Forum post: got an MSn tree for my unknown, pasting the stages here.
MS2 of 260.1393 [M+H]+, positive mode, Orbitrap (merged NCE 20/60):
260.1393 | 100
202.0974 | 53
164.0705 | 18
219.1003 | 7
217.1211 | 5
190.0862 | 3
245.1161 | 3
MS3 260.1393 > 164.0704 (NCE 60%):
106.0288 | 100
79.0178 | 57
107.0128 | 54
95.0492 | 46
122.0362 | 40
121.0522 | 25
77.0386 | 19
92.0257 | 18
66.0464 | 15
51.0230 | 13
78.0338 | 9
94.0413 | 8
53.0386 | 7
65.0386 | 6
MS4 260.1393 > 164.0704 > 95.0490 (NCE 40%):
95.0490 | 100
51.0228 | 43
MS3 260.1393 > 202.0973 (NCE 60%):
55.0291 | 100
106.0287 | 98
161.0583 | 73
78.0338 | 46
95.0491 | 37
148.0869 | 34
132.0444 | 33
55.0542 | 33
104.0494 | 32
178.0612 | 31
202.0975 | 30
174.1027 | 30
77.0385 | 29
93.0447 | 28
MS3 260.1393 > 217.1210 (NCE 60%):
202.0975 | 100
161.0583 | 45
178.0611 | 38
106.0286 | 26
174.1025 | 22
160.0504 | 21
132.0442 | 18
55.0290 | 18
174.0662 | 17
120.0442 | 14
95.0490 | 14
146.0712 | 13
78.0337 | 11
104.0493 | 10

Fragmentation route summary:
C14H18N3O2+ -(C3H6O)-> C11H12N3O+
C14H18N3O2+ -(C2H3O)-> C12H15N3O+
{"formula": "C14H17N3O2", "smiles": "COc1cc(OC)cc(-c2nnc3n2CCCC3)c1"}
